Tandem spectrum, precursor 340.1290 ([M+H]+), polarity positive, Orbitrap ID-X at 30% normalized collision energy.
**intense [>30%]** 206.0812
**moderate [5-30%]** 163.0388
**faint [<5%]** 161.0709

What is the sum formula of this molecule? C18H17N3O4
Groups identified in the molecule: ester, amide, methoxy, benzene ring, furan, pyrazole
Deduced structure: COC(=O)c1ccc(C(=O)NCCn2cc(-c3ccco3)cn2)cc1
